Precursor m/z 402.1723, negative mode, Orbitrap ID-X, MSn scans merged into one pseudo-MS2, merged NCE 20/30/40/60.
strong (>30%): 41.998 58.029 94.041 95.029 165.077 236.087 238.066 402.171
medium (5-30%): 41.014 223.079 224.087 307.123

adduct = [M-H]-
candidate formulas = C15H34NO7PS (+0.5 ppm), C23H22FN5O (-3.1 ppm), C20H31F2NOS2 (-4.8 ppm); 47 CHNOPSFCl formulas within 5 ppm
formula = C23H22FN5O
diagnostic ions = 41.998 = cyanate
smiles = O=C(CCNc1ncccn1)NCC(c1ccc(F)cc1)c1c[nH]c2ccccc12
